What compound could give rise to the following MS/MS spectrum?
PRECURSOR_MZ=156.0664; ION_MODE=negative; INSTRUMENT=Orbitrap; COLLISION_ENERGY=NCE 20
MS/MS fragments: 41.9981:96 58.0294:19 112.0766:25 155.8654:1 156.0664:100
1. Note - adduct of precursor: [M-H]-
2. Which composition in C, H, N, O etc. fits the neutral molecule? C7H11NO3
3. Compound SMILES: O=C(O)CC1CCCC(=O)N1
